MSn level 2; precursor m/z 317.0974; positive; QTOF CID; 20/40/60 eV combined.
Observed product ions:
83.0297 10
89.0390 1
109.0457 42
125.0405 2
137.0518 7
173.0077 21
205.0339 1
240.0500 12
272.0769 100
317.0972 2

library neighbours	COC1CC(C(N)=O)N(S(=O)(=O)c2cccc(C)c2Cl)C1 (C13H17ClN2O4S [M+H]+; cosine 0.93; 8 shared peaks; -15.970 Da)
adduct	[M+H]+
candidate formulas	C15H21ClO3S (+0.4 ppm), C13H17FN2O4S (+2.6 ppm), C12H19ClF2O5 (+3.8 ppm), C15H15F3O4 (-6.7 ppm), C8H20N4O5S2 (+8.3 ppm); 64 CHNOPSFCl formulas within 10 ppm
formula	C13H17FN2O4S
fragments	272.0769 C12H15FNO3S+; 240.0500 C11H11FNO2S+; 173.0077 C7H6FO2S+; 109.0457 C7H6F+
groups	amide, methoxy, sulfonamide, benzene ring, pyrrolidine, aryl fluoride
name	(2S,4S)-1-(2-fluoro-5-methylbenzenesulfonyl)-4-methoxypyrrolidine-2-carboxamide
smiles	COC1CC(C(N)=O)N(S(=O)(=O)c2cc(C)ccc2F)C1
